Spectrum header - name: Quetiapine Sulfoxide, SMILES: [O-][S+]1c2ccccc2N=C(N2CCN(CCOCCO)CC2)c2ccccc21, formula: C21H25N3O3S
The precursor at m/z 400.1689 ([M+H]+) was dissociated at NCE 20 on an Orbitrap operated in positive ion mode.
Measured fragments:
s, > 30 % at m/z 221.1076 [C15H13N2+] 400.1691 [C21H26N3O3S+] 352.2017 [C21H26N3O2+] 269.0746 [C15H13N2OS+].
m, 5–30 % at m/z 158.1175 [C8H16NO2+].
w, ≤ 5 % at m/z 295.0910 [C17H15N2OS+] 247.1229 [C17H15N2+].
